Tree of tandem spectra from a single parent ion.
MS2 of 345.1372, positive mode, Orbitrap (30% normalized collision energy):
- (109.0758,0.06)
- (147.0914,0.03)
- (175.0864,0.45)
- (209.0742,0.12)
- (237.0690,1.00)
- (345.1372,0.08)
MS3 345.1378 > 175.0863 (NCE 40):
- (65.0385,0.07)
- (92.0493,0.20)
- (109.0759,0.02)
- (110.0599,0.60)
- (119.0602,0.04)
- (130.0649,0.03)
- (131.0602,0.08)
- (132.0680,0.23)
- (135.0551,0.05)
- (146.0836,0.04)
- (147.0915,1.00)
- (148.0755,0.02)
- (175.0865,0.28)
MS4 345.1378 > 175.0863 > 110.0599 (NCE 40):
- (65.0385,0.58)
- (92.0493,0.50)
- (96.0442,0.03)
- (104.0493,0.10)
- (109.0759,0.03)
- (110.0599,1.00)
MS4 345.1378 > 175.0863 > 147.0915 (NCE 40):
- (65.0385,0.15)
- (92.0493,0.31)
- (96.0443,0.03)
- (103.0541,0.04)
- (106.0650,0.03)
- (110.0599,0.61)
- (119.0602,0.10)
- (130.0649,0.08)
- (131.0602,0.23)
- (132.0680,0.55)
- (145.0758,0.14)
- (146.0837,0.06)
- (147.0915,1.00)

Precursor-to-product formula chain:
C17H21N4O2S+ -(C7H10N2OS)-> C10H11N2O+ -(CO)-> C9H11N2+
How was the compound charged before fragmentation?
[M+H]+
Composition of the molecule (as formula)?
C17H20N4O2S
Structure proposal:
Cc1cccnc1NC(=O)CC1CSc2nc(C(C)C)cc(=O)n21
